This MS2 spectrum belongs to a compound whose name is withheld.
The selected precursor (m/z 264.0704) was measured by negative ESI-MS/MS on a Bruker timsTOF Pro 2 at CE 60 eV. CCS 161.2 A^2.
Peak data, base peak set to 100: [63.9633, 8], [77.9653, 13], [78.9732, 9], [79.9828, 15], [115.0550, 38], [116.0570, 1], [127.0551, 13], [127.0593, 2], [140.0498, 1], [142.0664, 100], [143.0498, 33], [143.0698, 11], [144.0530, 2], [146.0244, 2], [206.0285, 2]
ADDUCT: [M-H]-
NEUTRAL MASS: 265.0773
PRECURSOR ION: C13H14NO3S-
FRAGMENTS: 127.0551 C10H7-; 79.9828 H2NO2S-; 78.9732 HNO2S-; 77.9653 NO2S-; 63.9633 O2S-
FORMULA: C13H15NO3S
RDBE: 7
GROUPS: alcohol, sulfonamide, benzene ring
SMILES: c1cc(S(=O)(=O)NCC(C)O)cc2ccccc12
NAME: N-(2-hydroxypropyl)naphthalene-2-sulfonamide
